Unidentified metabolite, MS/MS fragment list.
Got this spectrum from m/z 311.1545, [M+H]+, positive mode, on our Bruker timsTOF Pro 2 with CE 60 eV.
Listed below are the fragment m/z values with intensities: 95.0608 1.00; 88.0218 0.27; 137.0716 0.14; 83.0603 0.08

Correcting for [M+H]+, the parent compound comes out at 311.1545 - 1.0073 = 310.1472 Da.
Got 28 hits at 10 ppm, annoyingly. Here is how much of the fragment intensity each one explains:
C14H22N4O2S +2.8 ppm, 100%
C9H23ClN8S +5.6 ppm, 100%
C9H20F2N8S -8.9 ppm, 100%
In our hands C14H22N4O2S and C9H23ClN8S covered the product ions equally; we went with C14H22N4O2S (+2.8 ppm, RDBE 6).
Top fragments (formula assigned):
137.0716 C7H9N2O+, loss of C7H14N2OS
95.0608 C5H7N2+, loss of C9H16N2O2S
88.0218 C3H6NS+, loss of C11H17N3O2
83.0603 C4H7N2+, loss of C10H16N2O2S
Cleavage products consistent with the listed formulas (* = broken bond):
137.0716 *C(=O)CCc1cnn(C)c1
95.0608 *Cc1cnn(C)c1
88.0218 *C1CSCN1*
83.0603 *c1cnn(C)c1
Top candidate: N-ethyl-N-methyl-3-[3-(1-methyl-1H-pyrazol-4-yl)propanoyl]-1,3-thiazolidine-4-carboxamide, C14H22N4O2S, SMILES O=C(CCc1cnn(C)c1)N1CSCC1C(=O)N(C)CC
